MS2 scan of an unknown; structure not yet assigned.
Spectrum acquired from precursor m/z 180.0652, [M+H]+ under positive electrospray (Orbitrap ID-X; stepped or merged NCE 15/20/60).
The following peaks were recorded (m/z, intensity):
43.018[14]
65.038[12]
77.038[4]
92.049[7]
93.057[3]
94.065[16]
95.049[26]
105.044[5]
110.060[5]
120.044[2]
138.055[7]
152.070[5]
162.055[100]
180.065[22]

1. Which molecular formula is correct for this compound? C9H9NO3
2. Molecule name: 3-Acetamidobenzoic acid
3. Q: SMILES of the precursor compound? CC(=O)Nc1cccc(C(=O)O)c1
